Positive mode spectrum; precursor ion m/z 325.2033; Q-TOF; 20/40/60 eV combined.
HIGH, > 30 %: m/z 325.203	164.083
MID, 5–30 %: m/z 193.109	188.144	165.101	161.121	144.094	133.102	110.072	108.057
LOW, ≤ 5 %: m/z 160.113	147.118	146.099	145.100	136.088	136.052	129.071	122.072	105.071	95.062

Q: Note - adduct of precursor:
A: [M+H]+
Q: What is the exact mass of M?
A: 324.1950
Q: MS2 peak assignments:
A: 193.109 C9H13N4O+, 188.144 C13H18N+, 164.083 C8H10N3O+, 133.102 C10H13+, 110.072 C5H8N3+
Q: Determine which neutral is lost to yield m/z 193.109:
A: C10H12
Q: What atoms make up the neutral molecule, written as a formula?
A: C19H24N4O
Q: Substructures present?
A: lactam; tertiary amine; benzene ring; pyrazole
Q: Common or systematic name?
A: 3-(6,8-dimethyl-1,2,3,4-tetrahydroisoquinolin-2-yl)-1-(1-methyl-1H-pyrazol-4-yl)pyrrolidin-2-one
Q: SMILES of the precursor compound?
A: Cc1cc(C)c2c(c1)CCN(C1CCN(c3cnn(C)c3)C1=O)C2
